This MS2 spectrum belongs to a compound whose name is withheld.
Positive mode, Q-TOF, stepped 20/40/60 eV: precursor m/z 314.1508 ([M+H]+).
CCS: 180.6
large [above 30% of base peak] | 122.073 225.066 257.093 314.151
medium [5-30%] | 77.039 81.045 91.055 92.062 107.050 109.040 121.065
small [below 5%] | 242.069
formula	C17H19N3O3
name	1-[6-(2-methoxy-4-methylphenoxy)pyridin-3-yl]-3-(prop-2-en-1-yl)urea
smiles	C=CCNC(=O)Nc1ccc(Oc2ccc(C)cc2OC)nc1
